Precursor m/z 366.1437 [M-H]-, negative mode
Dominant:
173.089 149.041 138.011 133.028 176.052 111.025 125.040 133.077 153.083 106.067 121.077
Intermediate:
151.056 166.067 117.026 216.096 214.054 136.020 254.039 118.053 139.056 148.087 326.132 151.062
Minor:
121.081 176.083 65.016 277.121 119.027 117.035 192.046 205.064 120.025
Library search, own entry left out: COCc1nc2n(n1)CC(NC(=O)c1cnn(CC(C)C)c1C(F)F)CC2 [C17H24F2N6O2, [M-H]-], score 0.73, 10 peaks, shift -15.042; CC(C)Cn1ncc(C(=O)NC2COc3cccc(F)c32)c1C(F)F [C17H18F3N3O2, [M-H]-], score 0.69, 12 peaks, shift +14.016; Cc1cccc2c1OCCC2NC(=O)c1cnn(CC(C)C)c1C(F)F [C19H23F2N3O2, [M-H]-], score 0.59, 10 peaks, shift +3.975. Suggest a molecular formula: C18H20F3N3O2. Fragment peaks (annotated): 173.089 C8H11F2N2-; 149.041 C9H6FO-; 138.011 C5HFN3O-. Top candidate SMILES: CC(C)Cn1ncc(C(=O)NC2c3cccc(F)c3OC2C)c1C(F)F. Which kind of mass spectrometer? Bruker timsTOF Pro 2. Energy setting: 40 eV. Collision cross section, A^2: 187.4.
